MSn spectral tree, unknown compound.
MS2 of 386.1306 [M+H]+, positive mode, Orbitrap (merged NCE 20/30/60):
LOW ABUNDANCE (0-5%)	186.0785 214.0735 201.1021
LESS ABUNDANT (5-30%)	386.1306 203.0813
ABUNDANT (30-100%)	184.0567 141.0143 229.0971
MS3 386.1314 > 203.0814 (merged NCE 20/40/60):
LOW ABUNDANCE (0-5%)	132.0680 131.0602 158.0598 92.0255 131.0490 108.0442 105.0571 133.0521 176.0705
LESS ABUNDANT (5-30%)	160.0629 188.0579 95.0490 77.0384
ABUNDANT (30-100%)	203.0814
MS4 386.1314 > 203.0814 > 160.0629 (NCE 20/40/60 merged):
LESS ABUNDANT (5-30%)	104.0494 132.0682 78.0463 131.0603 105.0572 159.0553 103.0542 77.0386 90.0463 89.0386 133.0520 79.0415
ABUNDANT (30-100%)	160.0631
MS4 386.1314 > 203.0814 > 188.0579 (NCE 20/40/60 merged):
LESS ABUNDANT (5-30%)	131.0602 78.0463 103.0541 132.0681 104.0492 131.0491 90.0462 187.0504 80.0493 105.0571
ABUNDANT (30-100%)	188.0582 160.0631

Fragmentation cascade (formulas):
C20H18F2N3O3+ -(C9H7F2NO)-> C11H11N2O2+ -(C2H3O)-> C9H8N2O+
C20H18F2N3O3+ -(C9H7F2NO)-> C11H11N2O2+ -(CH3)-> C10H8N2O2+
formula: C20H17F2N3O3
smiles: COc1ccc(-c2ccc(=O)n(CCNC(=O)c3c(F)cccc3F)n2)cc1
